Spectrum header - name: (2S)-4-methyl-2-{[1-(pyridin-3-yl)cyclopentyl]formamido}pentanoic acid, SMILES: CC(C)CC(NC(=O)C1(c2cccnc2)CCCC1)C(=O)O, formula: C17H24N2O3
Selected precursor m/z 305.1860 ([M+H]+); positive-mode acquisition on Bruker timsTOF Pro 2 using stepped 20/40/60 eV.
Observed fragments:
79.042:21
92.050:184
106.066:25
117.058:43
118.066:303
119.073:263
130.065:27
131.073:31
132.081:27
144.081:54
146.097:1000
192.103:69
259.182:39
305.187:913
Collision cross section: 177.2
